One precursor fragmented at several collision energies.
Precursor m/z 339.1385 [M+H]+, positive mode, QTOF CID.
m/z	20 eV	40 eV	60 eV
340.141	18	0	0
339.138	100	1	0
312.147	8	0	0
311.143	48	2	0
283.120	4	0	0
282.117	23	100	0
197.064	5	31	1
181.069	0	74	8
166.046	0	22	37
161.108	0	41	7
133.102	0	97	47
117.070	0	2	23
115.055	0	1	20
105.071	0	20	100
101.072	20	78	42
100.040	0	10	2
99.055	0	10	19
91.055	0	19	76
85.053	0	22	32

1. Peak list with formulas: 311.143 C15H23N2O3S+; 282.117 C14H20NO3S+; 197.064 C10H13O2S+; 181.069 C10H13OS+; 166.046 C9H10OS+; 133.102 C10H13+; 117.070 C9H9+; 115.055 C9H7+
2. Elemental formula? C16H22N2O4S
3. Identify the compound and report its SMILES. CC(C)(C)c1ccc(S(=O)(=O)CC(=O)N2CCNC(=O)C2)cc1
